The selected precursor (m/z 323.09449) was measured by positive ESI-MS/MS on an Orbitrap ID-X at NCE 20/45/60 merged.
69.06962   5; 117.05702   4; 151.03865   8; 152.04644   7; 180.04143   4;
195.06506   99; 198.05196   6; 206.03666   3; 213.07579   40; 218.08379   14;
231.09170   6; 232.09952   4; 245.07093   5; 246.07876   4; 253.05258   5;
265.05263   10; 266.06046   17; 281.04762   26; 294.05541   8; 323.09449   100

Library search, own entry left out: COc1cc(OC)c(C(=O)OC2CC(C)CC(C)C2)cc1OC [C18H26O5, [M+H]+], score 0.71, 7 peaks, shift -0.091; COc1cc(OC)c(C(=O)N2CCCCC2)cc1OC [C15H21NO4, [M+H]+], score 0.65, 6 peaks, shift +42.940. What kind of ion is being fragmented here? [M+H-H2O]+. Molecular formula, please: C19H17ClN2O2. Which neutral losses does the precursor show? C3H6 (propene) to 281.04762. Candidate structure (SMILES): CCCN1C(=O)C(O)(c2c[nH]c3ccccc23)c2cc(Cl)ccc21. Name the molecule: 5-chloro-1-propyl-3-hydroxy-1,3-dihydro-3,3'-(1'H,2H)-bisindol-2-one.
